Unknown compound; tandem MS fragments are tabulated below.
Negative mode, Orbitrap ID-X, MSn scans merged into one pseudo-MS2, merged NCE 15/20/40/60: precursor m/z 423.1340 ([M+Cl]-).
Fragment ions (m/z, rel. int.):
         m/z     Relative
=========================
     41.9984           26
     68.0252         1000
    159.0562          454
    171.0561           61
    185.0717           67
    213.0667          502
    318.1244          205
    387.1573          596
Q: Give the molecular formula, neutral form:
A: C21H20N6O2
Q: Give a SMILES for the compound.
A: O=C(CCCc1nc(=O)c2ccccc2[nH]1)Nc1ccc(Cn2cncn2)cc1
